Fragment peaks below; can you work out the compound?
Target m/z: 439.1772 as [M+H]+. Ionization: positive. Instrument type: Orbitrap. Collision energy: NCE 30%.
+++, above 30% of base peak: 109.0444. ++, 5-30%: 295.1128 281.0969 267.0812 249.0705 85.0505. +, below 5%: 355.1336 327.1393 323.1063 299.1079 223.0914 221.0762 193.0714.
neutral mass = 438.1703
precursor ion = C23H24FN4O4+
diagnostic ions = 109.0444 = fluorobenzyl
formula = C23H23FN4O4
smiles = O(C)C(=O)C1=C(C)Nc2ncnn2C1c1ccc(OCc2ccccc2F)c(OCC)c1
